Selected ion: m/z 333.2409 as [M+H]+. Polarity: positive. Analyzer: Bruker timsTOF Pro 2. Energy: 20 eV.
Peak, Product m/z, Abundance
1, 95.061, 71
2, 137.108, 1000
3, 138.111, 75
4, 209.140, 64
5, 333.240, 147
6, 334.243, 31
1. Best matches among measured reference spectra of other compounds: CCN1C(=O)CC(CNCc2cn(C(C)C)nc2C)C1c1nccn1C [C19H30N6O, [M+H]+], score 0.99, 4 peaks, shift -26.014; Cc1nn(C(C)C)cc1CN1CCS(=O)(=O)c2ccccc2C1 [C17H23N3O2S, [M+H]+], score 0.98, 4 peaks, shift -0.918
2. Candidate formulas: C17H28N6O (+3.5 ppm), C18H33FO4 (-8.0 ppm), C19H37ClS (+9.6 ppm); 14 CHNOPSFCl formulas within 10 ppm
3. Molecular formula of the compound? C17H28N6O
4. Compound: 1-{[3-methyl-1-(propan-2-yl)-1H-pyrazol-4-yl]methyl}-3-[(4-methyl-4H-1,2,4-triazol-3-yl)methyl]piperidin-3-ol
5. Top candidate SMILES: C1N(Cc2cn(C(C)C)nc2C)CCCC1(O)Cc1nncn1C
